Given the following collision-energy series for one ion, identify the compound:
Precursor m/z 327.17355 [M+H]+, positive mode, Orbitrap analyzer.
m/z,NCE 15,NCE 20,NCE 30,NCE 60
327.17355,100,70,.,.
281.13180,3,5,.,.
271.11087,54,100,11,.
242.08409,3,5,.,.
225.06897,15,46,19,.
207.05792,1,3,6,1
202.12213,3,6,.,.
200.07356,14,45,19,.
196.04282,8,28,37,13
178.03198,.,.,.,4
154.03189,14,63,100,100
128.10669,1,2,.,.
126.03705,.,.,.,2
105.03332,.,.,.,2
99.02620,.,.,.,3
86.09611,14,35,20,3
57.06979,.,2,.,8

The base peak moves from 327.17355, C16H27N2O3S+, at the lowest energy to 154.03189, C7H8NOS+, at the highest.
{"formula": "C16H26N2O3S", "smiles": "CCOC(=O)c1cc(CC)sc1NC(=O)CCNC(C)(C)C"}
